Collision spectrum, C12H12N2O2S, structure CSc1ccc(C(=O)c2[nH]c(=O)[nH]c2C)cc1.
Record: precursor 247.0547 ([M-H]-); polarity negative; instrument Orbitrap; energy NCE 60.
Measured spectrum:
mz,intensity,formula
231.022,8,C11H7N2O2S-
162.002,12,
147.014,24,
146.007,9,
135.998,18,C7H4OS-
123.998,15,
110.991,10,
109.011,13,C6H5S-
108.003,35,C6H4S-
81.993,100,
53.998,17,
41.998,12,CNO-
